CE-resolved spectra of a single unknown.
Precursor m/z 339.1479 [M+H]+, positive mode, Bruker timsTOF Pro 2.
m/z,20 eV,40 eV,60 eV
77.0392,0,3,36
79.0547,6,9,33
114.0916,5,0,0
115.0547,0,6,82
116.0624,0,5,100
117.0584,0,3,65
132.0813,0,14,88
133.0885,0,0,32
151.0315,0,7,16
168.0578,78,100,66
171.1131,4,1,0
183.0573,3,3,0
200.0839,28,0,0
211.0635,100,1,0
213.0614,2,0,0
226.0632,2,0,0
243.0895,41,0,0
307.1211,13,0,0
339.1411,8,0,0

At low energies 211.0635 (C10H12ClN2O+) dominates the spectrum; 116.0624 (C9H8+) does so at high energies.
1. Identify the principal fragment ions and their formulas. 307.1211 C16H20ClN2O2+; 243.0895 C11H16ClN2O2+; 211.0635 C10H12ClN2O+; 200.0839 C10H15ClNO+; 168.0578 C9H11ClN+; 151.0315 C9H8Cl+; 132.0813 C9H10N+; 116.0624 C9H8+
2. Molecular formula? C17H23ClN2O3
3. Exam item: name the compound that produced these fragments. 1-[1-(2-chlorophenyl)-1-methoxypropan-2-yl]-3-[(1S,4R)-4-(hydroxymethyl)cyclopent-2-en-1-yl]urea
4. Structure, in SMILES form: COC(c1ccccc1Cl)C(C)NC(=O)NC1C=CC(CO)C1
